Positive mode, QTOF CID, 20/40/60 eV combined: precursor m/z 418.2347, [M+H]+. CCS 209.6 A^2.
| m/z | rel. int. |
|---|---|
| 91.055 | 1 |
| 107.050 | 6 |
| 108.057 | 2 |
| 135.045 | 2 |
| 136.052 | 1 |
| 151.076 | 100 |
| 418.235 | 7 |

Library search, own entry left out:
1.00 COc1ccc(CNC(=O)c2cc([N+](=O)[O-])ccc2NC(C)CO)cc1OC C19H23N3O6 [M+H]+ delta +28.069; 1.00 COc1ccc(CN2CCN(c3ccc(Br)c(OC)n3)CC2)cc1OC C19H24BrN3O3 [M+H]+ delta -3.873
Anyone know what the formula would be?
C22H31N3O5
Which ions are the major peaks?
151.076 C9H11O2+, 107.050 C7H7O+
Structure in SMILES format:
c1c(CN2CCC(OC)(c3nc(C4CCOCC4)no3)CC2)ccc(OC)c1OC
